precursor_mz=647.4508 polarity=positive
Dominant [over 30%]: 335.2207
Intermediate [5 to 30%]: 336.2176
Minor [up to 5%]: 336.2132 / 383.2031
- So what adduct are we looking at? [2M+Na]+
- Monoisotopic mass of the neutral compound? 312.2314
- Molecular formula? C19H28N4
- Instrument: Bruker timsTOF Pro 2
- CE: stepped 20/40/60 eV
- Collision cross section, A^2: 259.7
